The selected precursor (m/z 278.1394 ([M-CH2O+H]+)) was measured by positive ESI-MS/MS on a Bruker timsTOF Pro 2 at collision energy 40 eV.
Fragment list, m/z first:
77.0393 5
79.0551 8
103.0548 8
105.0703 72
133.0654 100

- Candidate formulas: C17H17N5O (-2.0 ppm), C14H23F2NO2S (+3.0 ppm), C10H22N5O4P (+5.7 ppm); 23 CHNOPSFCl formulas within 10 ppm
- Give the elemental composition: C17H17N5O
- Can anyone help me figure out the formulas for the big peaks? 133.0654 C7H7N3+; 79.0551 C6H7+; 77.0393 C6H5+
- Molecular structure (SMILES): Cc1ccc(-c2nnc(CN3CCc4cncnc4C3)o2)cc1
